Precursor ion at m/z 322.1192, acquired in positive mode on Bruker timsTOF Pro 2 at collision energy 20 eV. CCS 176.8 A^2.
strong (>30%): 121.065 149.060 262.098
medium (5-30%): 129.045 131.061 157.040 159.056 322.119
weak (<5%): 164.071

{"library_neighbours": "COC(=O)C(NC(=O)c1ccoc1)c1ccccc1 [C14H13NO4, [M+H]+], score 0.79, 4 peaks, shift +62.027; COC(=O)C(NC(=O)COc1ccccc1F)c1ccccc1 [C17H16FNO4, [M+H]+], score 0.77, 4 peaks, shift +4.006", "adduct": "[M+H]+", "candidate_formulas": "C15H16FN3O4 (-1.7 ppm), C18H15N3O3 (+1.8 ppm), C17H20ClNO3 (-3.9 ppm), C14H19F3NO2P (+4.3 ppm), C13H21F2N3S2 (-8.0 ppm); 52 CHNOPSFCl formulas within 10 ppm", "formula": "C18H15N3O3", "precursor_ion": "C18H16N3O3+", "smiles": "COC(=O)C(NC(=O)c1cnc2ccccc2n1)c1ccccc1", "name": "methyl 2-phenyl-2-[(quinoxalin-2-yl)formamido]acetate"}
